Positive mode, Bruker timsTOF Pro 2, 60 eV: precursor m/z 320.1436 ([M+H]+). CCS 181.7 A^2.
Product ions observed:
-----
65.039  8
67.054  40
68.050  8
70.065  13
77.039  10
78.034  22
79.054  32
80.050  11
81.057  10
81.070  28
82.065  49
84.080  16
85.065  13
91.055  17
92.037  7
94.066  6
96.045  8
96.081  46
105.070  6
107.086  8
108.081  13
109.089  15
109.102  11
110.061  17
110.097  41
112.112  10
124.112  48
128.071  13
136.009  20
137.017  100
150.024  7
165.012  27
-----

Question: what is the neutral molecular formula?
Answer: C16H21N3O2S
Question: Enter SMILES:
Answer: CCCC1(COC)CCCN1C(=O)c1nc2cnccc2s1
